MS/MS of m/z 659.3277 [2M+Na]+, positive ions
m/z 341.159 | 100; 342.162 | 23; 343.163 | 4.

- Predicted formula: C16H22N4O3
- Instrument: Bruker timsTOF Pro 2
- CE: 40 eV
- CCS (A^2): 252.6
